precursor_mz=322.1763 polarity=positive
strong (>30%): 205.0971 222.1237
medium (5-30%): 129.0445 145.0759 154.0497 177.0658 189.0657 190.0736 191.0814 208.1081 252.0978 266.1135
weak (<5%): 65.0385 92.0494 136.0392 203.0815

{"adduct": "[M+H]+", "candidate_formulas": "C16H23N3O4 (+0.5 ppm), C16H29ClFNS (-0.9 ppm), C14H25F2N3OS (+1.2 ppm), C17H19N7 (-3.6 ppm), C19H22F3N (-4.4 ppm); 13 CHNOPSFCl formulas within 5 ppm", "formula": "C16H23N3O4", "groups": "ester, methoxy, carbamate, pyridine, pyrrolidine", "name": "methyl 6-(3-{[(tert-butoxy)carbonyl]amino}pyrrolidin-1-yl)pyridine-3-carboxylate", "smiles": "n1cc(C(=O)OC)ccc1N1CCC(NC(=O)OC(C)(C)C)C1", "instrument": "Orbitrap ID-X, MSn scans merged into one pseudo-MS2", "collision_energy": "merged NCE 15/20/30/40/60"}
